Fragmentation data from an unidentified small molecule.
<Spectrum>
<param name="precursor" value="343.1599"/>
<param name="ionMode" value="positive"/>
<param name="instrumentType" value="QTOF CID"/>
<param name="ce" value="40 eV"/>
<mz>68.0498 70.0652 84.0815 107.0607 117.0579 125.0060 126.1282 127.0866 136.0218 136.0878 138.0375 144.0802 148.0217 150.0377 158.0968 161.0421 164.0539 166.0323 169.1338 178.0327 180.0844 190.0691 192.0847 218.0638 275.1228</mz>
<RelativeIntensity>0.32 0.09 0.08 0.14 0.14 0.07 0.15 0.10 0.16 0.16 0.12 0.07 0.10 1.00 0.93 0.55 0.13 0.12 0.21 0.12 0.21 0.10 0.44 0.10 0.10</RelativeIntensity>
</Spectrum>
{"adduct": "[M+H]+", "formula": "C18H22N4OS", "smiles": "CC1CCN(C(=O)CN2CC(n3cccn3)C2)c2ccccc2S1", "name": "1-(2-methyl-2,3,4,5-tetrahydro-1,5-benzothiazepin-5-yl)-2-[3-(1H-pyrazol-1-yl)azetidin-1-yl]ethan-1-one"}
